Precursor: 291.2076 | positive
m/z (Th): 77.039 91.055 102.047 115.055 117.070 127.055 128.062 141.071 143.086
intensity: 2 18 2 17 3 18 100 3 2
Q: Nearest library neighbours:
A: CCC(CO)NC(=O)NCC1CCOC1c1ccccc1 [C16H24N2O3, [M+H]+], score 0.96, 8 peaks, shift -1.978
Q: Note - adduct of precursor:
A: [M+H]+
Q: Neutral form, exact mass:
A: 290.1994
Q: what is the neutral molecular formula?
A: C17H26N2O2
Q: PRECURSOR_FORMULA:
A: C17H27N2O2+
Q: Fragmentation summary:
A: 141.071 C11H9+; 128.062 C10H8+; 127.055 C10H7+; 115.055 C9H7+; 91.055 C7H7+
Q: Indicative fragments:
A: 91.055 = benzyl/tropylium
Q: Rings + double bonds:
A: 6
Q: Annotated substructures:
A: urea, benzene ring
Q: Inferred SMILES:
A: CCC(CC)NC(=O)NCC1CCOC1c1ccccc1
Q: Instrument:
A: Bruker timsTOF Pro 2
Q: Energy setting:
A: 60 eV
Q: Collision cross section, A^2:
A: 172.8
